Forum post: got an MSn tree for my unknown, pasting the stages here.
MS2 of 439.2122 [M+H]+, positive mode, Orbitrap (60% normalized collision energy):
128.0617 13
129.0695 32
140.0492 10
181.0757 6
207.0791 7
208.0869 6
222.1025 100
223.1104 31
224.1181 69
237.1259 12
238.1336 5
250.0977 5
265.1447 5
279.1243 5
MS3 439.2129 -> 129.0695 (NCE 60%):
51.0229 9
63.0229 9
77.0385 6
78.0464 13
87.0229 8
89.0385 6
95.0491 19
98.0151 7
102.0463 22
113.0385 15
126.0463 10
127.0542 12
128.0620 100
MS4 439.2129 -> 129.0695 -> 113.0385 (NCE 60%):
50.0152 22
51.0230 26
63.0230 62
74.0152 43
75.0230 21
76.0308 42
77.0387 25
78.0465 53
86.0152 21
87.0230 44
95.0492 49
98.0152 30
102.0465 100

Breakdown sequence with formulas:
C27H27N4O2+ -(C17H18N4O2)-> C10H9+ -(CH4)-> C9H5+
Q: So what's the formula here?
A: C27H26N4O2
Q: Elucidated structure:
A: Cc1nn(C)c2nc(-c3ccccc3)cc(C(=O)N3CCOC4(CCc5ccccc54)C3)c12
